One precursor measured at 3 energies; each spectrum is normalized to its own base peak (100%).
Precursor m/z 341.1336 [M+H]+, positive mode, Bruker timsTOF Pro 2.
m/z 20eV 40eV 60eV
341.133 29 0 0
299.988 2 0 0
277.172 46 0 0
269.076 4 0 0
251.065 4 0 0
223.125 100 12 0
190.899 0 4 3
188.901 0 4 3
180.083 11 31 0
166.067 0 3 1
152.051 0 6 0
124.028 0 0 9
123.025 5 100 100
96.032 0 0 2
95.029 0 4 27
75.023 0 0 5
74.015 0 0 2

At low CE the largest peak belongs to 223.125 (C12H16FN2O+); by high CE, 123.025 (C7H4FO+) is largest.
- Top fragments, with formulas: 223.125 C12H16FN2O+; 180.083 C10H11FNO+; 123.025 C7H4FO+; 95.029 C6H4F+
- Suggest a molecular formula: C16H21FN2O3S
- SMILES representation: O=C(c1ccccc1F)N1CCCN(S(=O)(=O)CC2CC2)CC1
